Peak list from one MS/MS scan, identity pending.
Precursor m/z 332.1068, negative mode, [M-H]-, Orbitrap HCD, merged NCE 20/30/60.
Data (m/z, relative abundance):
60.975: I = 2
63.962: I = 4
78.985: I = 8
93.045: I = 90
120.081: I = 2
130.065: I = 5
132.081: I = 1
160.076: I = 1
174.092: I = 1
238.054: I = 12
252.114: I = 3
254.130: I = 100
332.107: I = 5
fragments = 254.130 C15H16N3O-, 238.054 C11H12NO3S-, 130.065 C9H8N-, 93.045 C5H5N2-, 78.985 CH3O2S-
formula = C16H19N3O3S
rdbe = 9
smiles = Cc1ccc(C)c(N(CC(=O)Nc2cccnc2)S(C)(=O)=O)c1
